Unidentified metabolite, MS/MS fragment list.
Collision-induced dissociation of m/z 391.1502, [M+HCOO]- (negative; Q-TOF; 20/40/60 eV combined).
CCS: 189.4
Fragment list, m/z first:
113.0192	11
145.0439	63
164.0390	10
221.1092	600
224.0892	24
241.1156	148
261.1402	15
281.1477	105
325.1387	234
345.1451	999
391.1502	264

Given [M+HCOO]-, one obtains M = 391.1502 - 44.9982 = 346.1520 Da.
How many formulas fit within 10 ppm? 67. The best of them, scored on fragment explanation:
C16H24F2N2O2S -1.9 ppm, 100%
C14H18F4N6 -2.6 ppm, 100%
C22H22N2S +4.7 ppm, 100%
Fragment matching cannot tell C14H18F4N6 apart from C16H24F2N2O2S; the correct formula is C16H24F2N2O2S (-1.9 ppm, RDBE 5).
The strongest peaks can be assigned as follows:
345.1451 C16H23F2N2O2S-, loss of formic acid from the adduct (CH2O2)
325.1387 C16H22FN2O2S-, loss of CH3FO2
281.1477 C15H19F2N2O-, loss of C2H6O3S
241.1156 C12H15F2N2O-, loss of C5H10O3S
221.1092 C12H14FN2O-, loss of C5H11FO3S
145.0439 C5H9N2OS-, loss of C12H16F2O3
Suggested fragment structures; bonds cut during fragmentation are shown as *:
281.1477 *CC(C)NC(=O)NC(c1ccc(F)cc1F)C(C)(C)C
241.1156 *NC(=O)NC(c1ccc(F)cc1F)C(C)(C)C
So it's CC(CS(C)=O)NC(=O)NC(c1ccc(F)cc1F)C(C)(C)C, which fits C16H24F2N2O2S.
